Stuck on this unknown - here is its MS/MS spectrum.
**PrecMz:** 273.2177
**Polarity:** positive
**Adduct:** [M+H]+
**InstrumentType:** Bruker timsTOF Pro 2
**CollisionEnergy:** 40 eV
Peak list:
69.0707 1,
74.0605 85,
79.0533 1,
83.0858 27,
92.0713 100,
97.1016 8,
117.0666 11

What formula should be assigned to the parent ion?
C14H29N2O3+
Fragment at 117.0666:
C4H9N2O2+
Which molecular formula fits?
C14H28N2O3
What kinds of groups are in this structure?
alcohol; urea
What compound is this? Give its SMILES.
CC(C)C1CCCC(NC(=O)NC(CO)CO)CC1
